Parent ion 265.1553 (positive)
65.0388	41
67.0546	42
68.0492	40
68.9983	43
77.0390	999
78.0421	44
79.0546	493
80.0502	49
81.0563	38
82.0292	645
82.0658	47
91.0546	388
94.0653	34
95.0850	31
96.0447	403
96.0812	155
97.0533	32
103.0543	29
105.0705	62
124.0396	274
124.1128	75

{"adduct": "[M+H]+", "formula": "C14H20N2O3", "fragments": "82.0292 C4H4NO+; 79.0546 C6H7+; 77.0390 C6H5+", "smiles": "Cc1cc(CC(=O)N2CCC(O)CC23CCC3)on1", "instrument": "Bruker timsTOF Pro 2", "collision_energy": "60 eV", "ccs": "161.9"}
